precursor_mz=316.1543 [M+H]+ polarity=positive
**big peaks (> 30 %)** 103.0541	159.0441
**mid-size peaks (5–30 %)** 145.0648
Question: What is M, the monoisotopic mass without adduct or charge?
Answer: 315.1471
Question: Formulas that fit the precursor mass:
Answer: C18H21NO4 (-0.1 ppm), C10H23ClFN5O3 (-1.0 ppm), C8H19F2N7O4 (+1.2 ppm); 18 CHNOPSFCl formulas within 5 ppm
Question: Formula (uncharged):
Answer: C18H21NO4
Question: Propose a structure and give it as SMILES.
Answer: c1ccc(C)c2cc(C(=O)N3CC(C)(C)OC4COCC43)oc12
Question: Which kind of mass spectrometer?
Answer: Orbitrap ID-X
Question: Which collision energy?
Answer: NCE 60
